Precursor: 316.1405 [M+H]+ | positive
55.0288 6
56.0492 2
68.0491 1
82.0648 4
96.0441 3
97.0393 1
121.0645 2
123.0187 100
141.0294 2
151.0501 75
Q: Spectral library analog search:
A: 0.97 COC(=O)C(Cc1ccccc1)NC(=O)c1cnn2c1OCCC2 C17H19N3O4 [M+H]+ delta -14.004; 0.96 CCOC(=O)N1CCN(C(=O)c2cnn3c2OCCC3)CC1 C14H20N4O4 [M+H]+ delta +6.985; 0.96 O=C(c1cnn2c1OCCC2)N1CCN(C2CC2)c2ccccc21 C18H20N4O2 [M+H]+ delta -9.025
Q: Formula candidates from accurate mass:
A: C15H17N5O3 (+0.3 ppm), C13H19F2N5S (+1.0 ppm), C10H20F3N5OS (-2.7 ppm), C10H17F4N5O2 (+4.4 ppm); 19 CHNOPSFCl formulas within 5 ppm
Q: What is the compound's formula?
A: C15H17N5O3
Q: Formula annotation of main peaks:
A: 151.0501 C7H7N2O2+, 123.0187 C5H3N2O2+, 55.0288 C2H3N2+
Q: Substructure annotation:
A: amide, pyrrolidine, pyrazole
Q: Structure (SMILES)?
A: O=C(c1cnn2c1OCCC2)N1CCC(Oc2cccnn2)C1
Q: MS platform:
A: Orbitrap ID-X
Q: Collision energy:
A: NCE 60%
